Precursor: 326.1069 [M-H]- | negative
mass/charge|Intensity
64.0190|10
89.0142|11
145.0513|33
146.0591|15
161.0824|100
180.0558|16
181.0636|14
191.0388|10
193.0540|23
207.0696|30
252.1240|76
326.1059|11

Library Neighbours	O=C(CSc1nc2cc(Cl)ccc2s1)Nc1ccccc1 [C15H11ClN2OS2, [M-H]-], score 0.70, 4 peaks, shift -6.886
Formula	C16H17N5OS
Smiles	CC(C)c1nnc2ccc(SCC(=O)Nc3ccccc3)nn12
Instrument	Orbitrap ID-X, MSn scans merged into one pseudo-MS2
Collision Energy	merged NCE 15/20/40/60
